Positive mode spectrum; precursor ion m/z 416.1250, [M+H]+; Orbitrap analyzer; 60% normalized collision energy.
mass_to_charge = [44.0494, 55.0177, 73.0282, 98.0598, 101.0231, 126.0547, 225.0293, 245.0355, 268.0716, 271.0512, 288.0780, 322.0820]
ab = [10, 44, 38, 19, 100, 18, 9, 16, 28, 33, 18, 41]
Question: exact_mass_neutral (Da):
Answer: 415.1177
Question: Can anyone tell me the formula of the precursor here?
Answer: C18H21F3N3O3S+
Question: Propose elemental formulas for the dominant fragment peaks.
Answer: 322.0820 C15H14F2N3OS+, 271.0512 C12H10F3N2S+, 98.0598 C5H8NO+, 73.0282 C3H5O2+, 55.0177 C3H3O+
Question: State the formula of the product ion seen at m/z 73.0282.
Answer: C3H5O2+
Question: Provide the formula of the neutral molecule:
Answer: C18H20F3N3O3S
Question: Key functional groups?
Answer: ester, amide, aniline nitrogen, benzene ring, piperazine, thiazole, trifluoromethyl
Question: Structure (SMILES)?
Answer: CCOC(=O)CCC(=O)N1CCN(c2nc3c(C(F)(F)F)cccc3s2)CC1
